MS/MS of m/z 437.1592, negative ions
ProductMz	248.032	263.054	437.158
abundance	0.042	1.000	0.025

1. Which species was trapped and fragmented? [M-H]-
2. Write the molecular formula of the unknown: C25H26O7
3. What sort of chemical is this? Lipids and lipid-like molecules > Fatty Acyls > Fatty acid esters
4. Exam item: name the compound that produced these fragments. 2-O-methylbutyrolactone I
5. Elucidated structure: COC(=O)C1(Cc2ccc(O)c(CC=C(C)C)c2)OC(=O)C(OC)=C1c1ccc(O)cc1
6. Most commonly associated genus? Aspergillus
7. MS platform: Orbitrap ID-X
8. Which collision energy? NCE 15
